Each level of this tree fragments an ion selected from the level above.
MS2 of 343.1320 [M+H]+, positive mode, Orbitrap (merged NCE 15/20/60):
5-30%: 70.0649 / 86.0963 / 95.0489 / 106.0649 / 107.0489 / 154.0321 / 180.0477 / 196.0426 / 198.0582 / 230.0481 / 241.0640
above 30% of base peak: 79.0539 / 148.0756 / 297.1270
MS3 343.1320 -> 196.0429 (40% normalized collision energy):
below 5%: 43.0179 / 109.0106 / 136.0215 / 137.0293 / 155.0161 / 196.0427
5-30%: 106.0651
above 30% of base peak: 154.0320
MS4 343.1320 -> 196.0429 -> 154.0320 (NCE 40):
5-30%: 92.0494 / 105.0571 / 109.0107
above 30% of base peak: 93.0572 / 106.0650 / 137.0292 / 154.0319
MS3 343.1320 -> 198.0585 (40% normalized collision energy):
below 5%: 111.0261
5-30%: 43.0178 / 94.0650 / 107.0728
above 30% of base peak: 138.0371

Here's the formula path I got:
C15H23N2O5S+ -(C6H13NO3)-> C9H10NO2S+ -(C2H2O)-> C7H8NOS+
C15H23N2O5S+ -(C6H11NO3)-> C9H12NO2S+
{"formula": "C15H22N2O5S", "smiles": "CC(=O)Nc1cc(S(=O)(=O)NC(CC(C)C)C(=O)O)ccc1C"}
